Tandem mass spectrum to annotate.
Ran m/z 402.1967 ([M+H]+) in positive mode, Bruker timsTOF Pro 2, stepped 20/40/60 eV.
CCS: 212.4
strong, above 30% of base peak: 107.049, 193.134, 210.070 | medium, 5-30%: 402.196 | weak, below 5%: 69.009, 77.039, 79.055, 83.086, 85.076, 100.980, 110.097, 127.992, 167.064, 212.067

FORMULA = C20H27N5O2S
SMILES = O=C(Nc1nnc(C2CCCCC2)s1)N1CCN(Cc2cccc(O)c2)CC1
